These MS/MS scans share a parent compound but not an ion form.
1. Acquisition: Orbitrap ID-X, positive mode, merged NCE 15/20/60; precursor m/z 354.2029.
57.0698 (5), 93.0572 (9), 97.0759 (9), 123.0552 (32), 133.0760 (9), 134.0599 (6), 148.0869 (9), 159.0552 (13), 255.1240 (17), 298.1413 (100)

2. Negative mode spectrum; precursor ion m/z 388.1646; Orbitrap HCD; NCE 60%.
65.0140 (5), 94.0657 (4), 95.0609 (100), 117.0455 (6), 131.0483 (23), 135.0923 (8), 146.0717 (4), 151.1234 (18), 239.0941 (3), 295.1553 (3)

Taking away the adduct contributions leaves 353.1956 from 354.2029 as [M+H]+, 353.1952 from 388.1646 as [M+Cl]-.
Which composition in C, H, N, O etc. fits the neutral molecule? C18H23N7O. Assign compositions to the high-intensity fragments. from the [M+Cl]- precursor, 151.1234 C9H15N2-; 146.0717 C8H8N3-; 135.0923 C8H11N2-; 95.0609 C5H7N2-; 94.0657 C6H8N-. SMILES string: CCc1c(C(=O)Nc2cccc(-c3nnnn3C)c2)cnn1C(C)(C)C.
